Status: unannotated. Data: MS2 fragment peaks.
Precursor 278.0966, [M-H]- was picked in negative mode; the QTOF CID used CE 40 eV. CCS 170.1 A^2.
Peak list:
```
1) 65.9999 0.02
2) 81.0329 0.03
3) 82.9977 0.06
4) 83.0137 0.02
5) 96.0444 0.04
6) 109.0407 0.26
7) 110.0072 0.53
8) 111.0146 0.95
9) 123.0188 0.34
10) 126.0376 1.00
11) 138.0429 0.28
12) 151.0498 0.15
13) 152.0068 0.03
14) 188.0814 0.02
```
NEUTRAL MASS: 279.1041
FORMULA: C13H17N3O2S
GROUPS: amide; thiazole
SMILES: Cc1noc(C)c1C(=O)NCc1nc(C(C)C)cs1
